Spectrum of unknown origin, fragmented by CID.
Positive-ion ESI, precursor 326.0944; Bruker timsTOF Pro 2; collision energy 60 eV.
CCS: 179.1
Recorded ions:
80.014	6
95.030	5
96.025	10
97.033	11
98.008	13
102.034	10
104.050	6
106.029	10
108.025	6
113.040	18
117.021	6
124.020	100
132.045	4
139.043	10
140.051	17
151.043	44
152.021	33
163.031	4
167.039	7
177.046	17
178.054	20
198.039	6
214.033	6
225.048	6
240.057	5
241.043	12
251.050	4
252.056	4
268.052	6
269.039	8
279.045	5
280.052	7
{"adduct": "[M+H]+", "neutral_mass": "325.0863", "precursor_ion": "C17H13FN3O3+", "fragments": "178.054 C9H7FN2O+; 177.046 C9H6FN2O+; 106.029 C6H4NO+", "formula": "C17H12FN3O3", "rdbe": "13", "groups": "methoxy, nitrile, benzene ring, pyrimidine, aryl fluoride", "smiles": "c1(F)cc2ncnc(Oc3ccc(C#N)cc3OC)c2cc1OC"}
